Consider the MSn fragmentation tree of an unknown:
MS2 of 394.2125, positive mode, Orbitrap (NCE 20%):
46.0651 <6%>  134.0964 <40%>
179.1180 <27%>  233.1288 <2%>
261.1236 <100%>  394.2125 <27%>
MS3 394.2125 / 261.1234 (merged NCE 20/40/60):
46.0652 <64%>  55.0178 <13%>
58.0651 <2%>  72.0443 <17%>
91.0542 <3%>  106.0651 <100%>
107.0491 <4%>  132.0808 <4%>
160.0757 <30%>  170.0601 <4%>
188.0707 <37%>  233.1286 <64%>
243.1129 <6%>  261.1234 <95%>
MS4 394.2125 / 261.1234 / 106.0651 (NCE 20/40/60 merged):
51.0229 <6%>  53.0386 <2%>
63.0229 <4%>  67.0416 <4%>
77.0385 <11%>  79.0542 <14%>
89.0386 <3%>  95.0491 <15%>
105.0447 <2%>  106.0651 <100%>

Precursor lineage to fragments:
C23H28N3O3+, minus C9H11N gives C14H17N2O3+, minus C7H9NO3 gives C7H8N+
Question: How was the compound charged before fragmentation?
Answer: [M+H]+
Question: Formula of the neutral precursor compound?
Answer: C23H27N3O3
Question: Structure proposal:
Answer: CCc1ccccc1N1CC(C(=O)Nc2ccc(CC(=O)N(C)C)cc2)CC1=O
